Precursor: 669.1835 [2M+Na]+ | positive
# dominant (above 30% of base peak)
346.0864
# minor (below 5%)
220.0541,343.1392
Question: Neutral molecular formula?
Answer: C16H15F2NO4
Question: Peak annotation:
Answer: 220.0541 C10H9F2NNaO+
Question: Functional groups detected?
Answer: carboxylic acid; amide; benzene ring; furan; aryl fluoride
Question: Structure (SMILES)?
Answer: Cc1occc1C(=O)N(CCC(=O)O)Cc1cccc(F)c1F
Question: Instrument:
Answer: Bruker timsTOF Pro 2
Question: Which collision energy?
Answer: stepped 20/40/60 eV
Question: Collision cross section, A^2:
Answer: 244.6
